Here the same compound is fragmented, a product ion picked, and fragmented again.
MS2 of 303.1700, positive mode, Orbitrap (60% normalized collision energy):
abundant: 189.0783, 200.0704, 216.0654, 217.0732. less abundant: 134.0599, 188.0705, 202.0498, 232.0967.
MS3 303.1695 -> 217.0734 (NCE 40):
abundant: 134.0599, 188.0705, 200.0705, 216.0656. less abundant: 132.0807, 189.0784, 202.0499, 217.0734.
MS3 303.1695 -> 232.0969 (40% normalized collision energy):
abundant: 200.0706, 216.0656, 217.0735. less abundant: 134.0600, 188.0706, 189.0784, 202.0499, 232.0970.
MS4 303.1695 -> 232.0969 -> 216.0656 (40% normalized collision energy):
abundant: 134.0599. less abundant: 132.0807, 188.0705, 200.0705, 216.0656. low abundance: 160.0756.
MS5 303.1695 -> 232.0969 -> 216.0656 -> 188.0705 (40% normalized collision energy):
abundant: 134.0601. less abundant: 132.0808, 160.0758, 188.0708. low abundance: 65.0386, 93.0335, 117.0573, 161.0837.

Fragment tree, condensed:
C17H23N2O3+ -(C5H12N)-> C12H11NO3+
C17H23N2O3+ -(C4H9N)-> C13H14NO3+ -(CH4)-> C12H10NO3+ -(CO)-> C11H10NO2+
Adduct: [M+H]+
Formula: C17H22N2O3
Smiles: COc1ccc(OC)c2c(=O)c(CN3CCCC3)c(C)[nH]c12
